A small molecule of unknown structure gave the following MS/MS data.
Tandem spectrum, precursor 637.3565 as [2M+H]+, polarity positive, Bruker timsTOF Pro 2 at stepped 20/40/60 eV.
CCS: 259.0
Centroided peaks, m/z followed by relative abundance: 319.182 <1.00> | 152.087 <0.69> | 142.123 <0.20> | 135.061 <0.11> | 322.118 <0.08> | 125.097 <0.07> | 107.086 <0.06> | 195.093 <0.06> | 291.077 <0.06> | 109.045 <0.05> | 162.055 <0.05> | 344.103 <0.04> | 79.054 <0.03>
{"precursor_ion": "C36H47F2N4O4+", "diagnostic_ions": "109.045 = fluorobenzyl", "formula": "C18H23FN2O2", "groups": "urea; benzene ring; aryl fluoride", "smiles": "O=C(NC1CC1c1cccc(F)c1)NC1CCCC2OCCC12"}
